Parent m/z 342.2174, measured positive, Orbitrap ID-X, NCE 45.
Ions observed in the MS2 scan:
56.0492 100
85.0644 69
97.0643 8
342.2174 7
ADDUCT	[M+H]+
FORMULA	C20H27N3O2
PRECURSOR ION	C20H28N3O2+
SMILES	CC(C)(C)c1nc2ccccc2n1C1CN(C(=O)C2CCCCO2)C1
